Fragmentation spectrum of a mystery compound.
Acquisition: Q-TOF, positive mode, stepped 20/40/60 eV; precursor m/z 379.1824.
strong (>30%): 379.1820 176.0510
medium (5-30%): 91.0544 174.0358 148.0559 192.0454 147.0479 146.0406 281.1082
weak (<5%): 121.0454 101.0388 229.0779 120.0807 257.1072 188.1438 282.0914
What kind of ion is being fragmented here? [M+H]+. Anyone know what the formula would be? C23H23FN2O2. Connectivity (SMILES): O=C(c1ccc(F)c2ccncc12)N(Cc1ccccc1)C(CO)C1CCC1.
